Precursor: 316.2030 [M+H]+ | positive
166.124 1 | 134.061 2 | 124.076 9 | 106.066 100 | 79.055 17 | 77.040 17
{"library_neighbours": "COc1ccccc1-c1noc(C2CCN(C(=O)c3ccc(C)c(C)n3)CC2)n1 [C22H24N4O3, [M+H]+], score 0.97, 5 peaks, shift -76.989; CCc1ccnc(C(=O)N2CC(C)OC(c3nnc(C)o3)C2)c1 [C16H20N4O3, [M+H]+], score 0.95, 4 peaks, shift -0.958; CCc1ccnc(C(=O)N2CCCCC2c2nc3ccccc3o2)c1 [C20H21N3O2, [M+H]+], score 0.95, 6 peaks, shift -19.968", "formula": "C18H25N3O2", "name": "4-ethyl-2-[4-(pyrrolidine-1-carbonyl)piperidine-1-carbonyl]pyridine", "smiles": "CCc1ccnc(C(=O)N2CCC(C(=O)N3CCCC3)CC2)c1", "instrument": "Bruker timsTOF Pro 2", "collision_energy": "60 eV", "ccs": "177.1"}
